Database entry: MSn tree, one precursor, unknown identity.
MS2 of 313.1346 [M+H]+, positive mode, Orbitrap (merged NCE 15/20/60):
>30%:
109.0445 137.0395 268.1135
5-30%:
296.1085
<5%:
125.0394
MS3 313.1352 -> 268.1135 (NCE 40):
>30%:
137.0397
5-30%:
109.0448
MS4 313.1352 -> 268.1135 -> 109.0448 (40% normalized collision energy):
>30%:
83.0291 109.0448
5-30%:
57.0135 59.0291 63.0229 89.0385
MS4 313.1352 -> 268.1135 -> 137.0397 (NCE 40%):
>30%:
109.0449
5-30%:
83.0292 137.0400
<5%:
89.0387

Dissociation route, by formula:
C18H18FN2O2+ -(CH3NO)-> C17H15FNO+ -(C10H9NO)-> C7H6F+
C18H18FN2O2+ -(CH3NO)-> C17H15FNO+ -(C9H9N)-> C8H6FO+
Formula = C18H17FN2O2
Smiles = Cc1cc(F)ccc1C(=O)N1Cc2ccccc2CC1C(N)=O
